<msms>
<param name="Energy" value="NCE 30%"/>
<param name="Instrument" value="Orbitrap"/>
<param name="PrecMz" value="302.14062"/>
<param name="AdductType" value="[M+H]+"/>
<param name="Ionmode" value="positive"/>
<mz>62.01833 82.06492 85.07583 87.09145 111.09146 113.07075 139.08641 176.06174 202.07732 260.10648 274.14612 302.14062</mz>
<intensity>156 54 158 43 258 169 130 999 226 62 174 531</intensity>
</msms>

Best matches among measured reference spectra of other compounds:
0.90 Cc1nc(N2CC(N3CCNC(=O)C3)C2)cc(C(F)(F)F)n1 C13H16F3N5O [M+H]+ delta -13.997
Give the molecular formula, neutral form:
C15H16FN5O
Give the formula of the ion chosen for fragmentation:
C15H17FN5O+
Notes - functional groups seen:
lactam, tertiary amine, benzene ring, piperazine, pyrimidine, aryl fluoride
Proposed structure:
O=C1CN(C2CN(c3ncnc4ccc(F)cc34)C2)CCN1
Compound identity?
4-[1-(6-fluoroquinazolin-4-yl)azetidin-3-yl]piperazin-2-one
